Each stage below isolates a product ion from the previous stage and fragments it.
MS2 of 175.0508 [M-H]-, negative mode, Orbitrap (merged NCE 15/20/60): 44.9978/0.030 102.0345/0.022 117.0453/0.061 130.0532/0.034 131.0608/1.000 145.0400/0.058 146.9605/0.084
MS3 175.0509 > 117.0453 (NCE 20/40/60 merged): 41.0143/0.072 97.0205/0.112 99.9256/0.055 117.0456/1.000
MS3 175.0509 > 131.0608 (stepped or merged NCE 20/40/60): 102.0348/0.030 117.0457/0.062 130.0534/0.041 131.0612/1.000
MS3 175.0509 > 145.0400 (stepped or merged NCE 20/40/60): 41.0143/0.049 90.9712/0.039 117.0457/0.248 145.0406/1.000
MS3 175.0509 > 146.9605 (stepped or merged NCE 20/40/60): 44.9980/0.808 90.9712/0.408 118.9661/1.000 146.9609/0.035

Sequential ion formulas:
C9H7N2O2- -(C2H2O2)-> C7H5N2-
C9H7N2O2- -(CO2)-> C8H7N2-
C9H7N2O2- -(CH2O)-> C8H5N2O-
1. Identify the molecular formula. C9H8N2O2
2. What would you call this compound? 2-(1H-indazol-3-yl)acetic acid
3. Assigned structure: O=C(O)Cc1[nH]nc2ccccc12
